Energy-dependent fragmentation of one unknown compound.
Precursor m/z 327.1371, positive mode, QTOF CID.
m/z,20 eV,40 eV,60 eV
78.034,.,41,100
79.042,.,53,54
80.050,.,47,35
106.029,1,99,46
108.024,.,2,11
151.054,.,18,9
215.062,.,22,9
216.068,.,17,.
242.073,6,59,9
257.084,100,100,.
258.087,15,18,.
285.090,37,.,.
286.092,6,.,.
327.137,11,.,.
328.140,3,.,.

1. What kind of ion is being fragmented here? [M+H]+
2. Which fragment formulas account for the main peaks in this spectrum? 285.090 C13H10FN6O+; 216.068 C10H7FN5+; 215.062 C12H8FN2O+; 108.024 C6H3FN+; 106.029 C6H4NO+; 80.050 C5H6N+; 78.034 C5H4N+
3. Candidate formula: C16H15FN6O
4. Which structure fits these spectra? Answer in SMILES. CC(C)n1nnnc1-c1ccc(NC(=O)c2cccnc2)cc1F
